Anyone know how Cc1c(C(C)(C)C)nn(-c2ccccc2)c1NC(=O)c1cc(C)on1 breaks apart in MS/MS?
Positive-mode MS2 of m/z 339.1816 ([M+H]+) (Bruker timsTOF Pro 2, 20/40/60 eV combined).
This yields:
339.1836 100 C19H23N4O2+
256.1455 66 C15H18N3O+
200.0827 43 C11H10N3O+
283.1203 8 C15H15N4O2+
240.1141 7 C14H14N3O+
241.1202 4
130.0661 3
157.0757 2 C10H9N2+
Collision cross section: 186.6
